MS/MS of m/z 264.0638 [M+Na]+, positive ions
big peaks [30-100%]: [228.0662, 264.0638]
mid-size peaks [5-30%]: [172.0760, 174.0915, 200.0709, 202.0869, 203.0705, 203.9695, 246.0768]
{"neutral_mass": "241.0739", "formula": "C14H11NO3", "fragments": "228.0662 C13H10NO3+; 200.0709 C12H10NO2+; 172.0760 C11H10NO+", "instrument": "Orbitrap ID-X", "collision_energy": "20% (normalized)"}
